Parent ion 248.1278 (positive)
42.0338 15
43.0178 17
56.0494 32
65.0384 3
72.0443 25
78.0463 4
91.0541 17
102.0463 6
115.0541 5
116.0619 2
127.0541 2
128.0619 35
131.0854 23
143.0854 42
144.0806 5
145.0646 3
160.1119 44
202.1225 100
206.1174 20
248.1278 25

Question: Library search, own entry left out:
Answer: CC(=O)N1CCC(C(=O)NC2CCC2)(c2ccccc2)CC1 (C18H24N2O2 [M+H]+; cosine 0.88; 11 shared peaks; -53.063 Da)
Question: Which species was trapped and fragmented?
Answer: [M+H]+
Question: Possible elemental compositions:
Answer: C14H17NO3 (-1.3 ppm), C9H18ClN5O (+2.2 ppm), C7H17N7OS (-4.1 ppm); 7 CHNOPSFCl formulas within 5 ppm
Question: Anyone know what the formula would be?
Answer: C14H17NO3
Question: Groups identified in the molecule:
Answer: carboxylic acid; amide; benzene ring; piperidine
Question: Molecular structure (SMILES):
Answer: CC(=O)N1CCC(C(=O)O)(c2ccccc2)CC1
Question: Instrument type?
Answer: Orbitrap ID-X, MSn scans merged into one pseudo-MS2
Question: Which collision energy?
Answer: NCE 20/30/40/60 merged
